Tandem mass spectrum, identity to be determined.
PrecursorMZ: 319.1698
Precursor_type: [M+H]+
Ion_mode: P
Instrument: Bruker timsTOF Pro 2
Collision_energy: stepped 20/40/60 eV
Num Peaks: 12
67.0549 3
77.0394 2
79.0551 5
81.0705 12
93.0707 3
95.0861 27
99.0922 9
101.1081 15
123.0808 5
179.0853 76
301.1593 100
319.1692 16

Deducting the [M+H]+ adduct from the precursor gives 319.1698 - 1.0073 = 318.1625 Da.
Of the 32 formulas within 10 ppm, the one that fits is C14H26N2O4S (+3.8 ppm, RDBE 3).
Which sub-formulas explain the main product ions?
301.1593 C14H25N2O3S+, loss of water (H2O)
123.0808 C8H11O+, loss of C6H16N2O3S
101.1081 C5H13N2+, loss of C9H14O4S
99.0922 C5H11N2+, loss of C9H16O4S
95.0861 C7H11+, loss of C7H16N2O4S
81.0705 C6H9+, loss of C8H18N2O4S
79.0551 C6H7+, loss of C8H20N2O4S
Conclusion: 2-[(1S,2R)-2-hydroxycyclohexyl]-1-(4-methanesulfonyl-1,4-diazepan-1-yl)ethan-1-one, C14H26N2O4S, CS(=O)(=O)N1CCCN(C(=O)CC2CCCCC2O)CC1.
